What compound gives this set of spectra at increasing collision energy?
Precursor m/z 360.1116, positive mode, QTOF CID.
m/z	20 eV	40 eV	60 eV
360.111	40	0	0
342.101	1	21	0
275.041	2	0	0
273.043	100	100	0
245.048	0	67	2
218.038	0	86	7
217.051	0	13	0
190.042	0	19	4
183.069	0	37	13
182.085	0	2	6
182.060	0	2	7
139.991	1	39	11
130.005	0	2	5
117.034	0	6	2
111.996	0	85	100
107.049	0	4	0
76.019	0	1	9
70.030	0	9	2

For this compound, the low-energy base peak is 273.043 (C14H10ClN2O2+) and the high-energy base peak is 111.996 (C5H3ClN+).
1. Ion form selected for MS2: [M+H]+
2. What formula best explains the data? C18H18ClN3O3
3. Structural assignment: Cc1ccc(NC(=O)c2ccc(Cl)cn2)cc1C(=O)N1CCOCC1
